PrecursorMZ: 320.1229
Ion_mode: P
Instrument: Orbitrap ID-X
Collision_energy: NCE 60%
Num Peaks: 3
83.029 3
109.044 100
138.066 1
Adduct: [M+H]+
Formula: C16H18FN3OS
Diagnostic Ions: 109.044 = fluorobenzyl
Smiles: Cc1cc(=O)n(Cc2cccc(F)c2)c(N2CCSCC2)n1
